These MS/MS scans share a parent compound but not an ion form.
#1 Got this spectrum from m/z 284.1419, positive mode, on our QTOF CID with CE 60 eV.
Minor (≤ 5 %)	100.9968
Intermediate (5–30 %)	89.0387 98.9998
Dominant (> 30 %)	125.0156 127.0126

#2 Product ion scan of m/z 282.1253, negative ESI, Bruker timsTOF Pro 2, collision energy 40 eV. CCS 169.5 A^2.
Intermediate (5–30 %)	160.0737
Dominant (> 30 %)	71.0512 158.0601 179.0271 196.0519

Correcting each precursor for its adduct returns 283.1346 from 284.1419 as [M+H]+; 283.1326 from 282.1253 as [M-H]-.
What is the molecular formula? C15H22ClNO2
Key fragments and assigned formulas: from the [M-H]- precursor, 196.0519 C10H11ClNO-, 179.0271 C10H8ClO-, 158.0601 C10H8NO-, 71.0512 C4H7O-
Can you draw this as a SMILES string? CC(Cc1cccc(Cl)c1)C(=O)NCC(C)(C)CO
